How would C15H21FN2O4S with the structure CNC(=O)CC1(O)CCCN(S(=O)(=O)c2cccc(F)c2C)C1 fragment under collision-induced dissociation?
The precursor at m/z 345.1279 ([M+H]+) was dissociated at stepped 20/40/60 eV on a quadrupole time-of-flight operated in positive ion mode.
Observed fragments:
Tall (over 30%): [109.045 [C7H6F+] 268.081 [C13H15FNO2S+] 327.118 [C15H20FN2O3S+]]
Medium (5 to 30%): [83.030 96.081 [C6H10N+] 126.092 [C7H12NO+] 173.007 [C7H6FO2S+] 345.128 [C15H22FN2O4S+]]
Short (up to 5%): [69.071 [C5H9+] 79.055 80.050 81.071 [C6H9+] 94.066 [C6H8N+] 110.060 [C6H8NO+] 137.051 138.092 [C8H12NO+] 270.097 [C13H17FNO2S+]]
Ion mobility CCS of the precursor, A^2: 170.4
